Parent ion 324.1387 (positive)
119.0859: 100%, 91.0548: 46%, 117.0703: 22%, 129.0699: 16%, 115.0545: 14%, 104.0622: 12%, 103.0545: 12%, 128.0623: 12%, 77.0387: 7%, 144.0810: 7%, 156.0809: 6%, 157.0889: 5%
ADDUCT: [M+H]+
NEUTRAL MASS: 323.1304
CANDIDATE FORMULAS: C15H21N3O3S (+3.3 ppm), C14H23ClFNO4 (+4.5 ppm), C12H19F2N3O5 (+6.6 ppm), C12H25N3O3S2 (-7.1 ppm); 41 CHNOPSFCl formulas within 10 ppm
FORMULA: C15H21N3O3S
PRECURSOR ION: C15H22N3O3S+
SMILES: CCCn1c(CO)nnc1S(=O)(=O)Cc1c(C)cccc1C
INSTRUMENT: Bruker timsTOF Pro 2
COLLISION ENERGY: 60 eV
CCS: 171.0
